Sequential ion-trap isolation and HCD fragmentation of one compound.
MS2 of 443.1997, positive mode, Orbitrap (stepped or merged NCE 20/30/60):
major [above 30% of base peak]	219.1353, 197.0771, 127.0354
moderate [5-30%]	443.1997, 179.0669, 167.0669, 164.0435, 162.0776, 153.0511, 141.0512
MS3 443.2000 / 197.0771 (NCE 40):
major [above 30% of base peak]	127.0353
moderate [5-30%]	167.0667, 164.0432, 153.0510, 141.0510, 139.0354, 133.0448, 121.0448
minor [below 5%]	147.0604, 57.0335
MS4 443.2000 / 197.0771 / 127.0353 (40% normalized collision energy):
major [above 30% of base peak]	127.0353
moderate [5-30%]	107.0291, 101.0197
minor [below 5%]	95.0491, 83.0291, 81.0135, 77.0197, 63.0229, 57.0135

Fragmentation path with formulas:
C22H25F2N6O2+, minus C11H14N6O gives C11H11F2O+, minus C4H6O gives C7H5F2+
What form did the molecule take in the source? [M+H]+. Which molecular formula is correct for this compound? C22H24F2N6O2. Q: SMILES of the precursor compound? CC1CN(C(=O)C2(c3ccc(F)cc3F)CCOCC2)CCN1c1nccn2cnnc12.
